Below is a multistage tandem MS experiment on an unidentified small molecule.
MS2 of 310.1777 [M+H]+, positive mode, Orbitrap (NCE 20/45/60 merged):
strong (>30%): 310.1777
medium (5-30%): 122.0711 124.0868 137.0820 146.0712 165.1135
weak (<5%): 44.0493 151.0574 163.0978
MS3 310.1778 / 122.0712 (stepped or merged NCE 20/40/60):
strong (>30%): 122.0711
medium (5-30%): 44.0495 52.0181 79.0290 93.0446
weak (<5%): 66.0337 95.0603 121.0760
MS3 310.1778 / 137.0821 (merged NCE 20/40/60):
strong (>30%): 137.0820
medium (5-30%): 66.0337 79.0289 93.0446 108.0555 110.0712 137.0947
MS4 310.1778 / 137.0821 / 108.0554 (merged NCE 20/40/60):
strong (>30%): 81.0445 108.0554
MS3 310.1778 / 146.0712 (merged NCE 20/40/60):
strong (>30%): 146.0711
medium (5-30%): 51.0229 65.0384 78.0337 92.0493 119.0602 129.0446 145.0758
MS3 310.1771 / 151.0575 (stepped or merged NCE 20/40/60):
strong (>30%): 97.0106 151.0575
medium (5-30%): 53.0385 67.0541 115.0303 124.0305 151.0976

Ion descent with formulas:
C16H20N7+, minus C10H12N4 gives C6H8N3+
C16H20N7+, minus C10H11N3 gives C6H9N4+, minus CH3N gives C5H6N3+
C16H20N7+, minus C8H12N4 gives C8H8N3+
Formula	C16H19N7
Smiles	CN(C)c1ccc(N2CCN(c3cnccc3C#N)CC2)nn1
